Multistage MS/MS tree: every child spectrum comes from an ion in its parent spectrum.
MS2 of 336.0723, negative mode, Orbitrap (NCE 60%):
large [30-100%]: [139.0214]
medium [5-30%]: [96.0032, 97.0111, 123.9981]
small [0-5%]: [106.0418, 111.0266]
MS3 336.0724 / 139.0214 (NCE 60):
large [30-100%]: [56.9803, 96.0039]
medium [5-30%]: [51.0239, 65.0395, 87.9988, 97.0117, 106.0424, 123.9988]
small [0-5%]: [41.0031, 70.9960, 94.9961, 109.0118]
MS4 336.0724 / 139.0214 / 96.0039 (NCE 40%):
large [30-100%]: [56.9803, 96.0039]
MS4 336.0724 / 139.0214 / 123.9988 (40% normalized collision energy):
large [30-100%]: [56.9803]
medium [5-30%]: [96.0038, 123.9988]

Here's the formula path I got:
C16H18NO3S2-, minus C9H11NO2S gives C7H7OS-, minus C2H3O gives C5H4S-
C16H18NO3S2-, minus C9H11NO2S gives C7H7OS-, minus CH3 gives C6H4OS-
Adduct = [M-H]-
Formula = C16H19NO3S2
Smiles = N(CCc1ccc(C(C)=O)s1)S(=O)(=O)Cc1cccc(C)c1
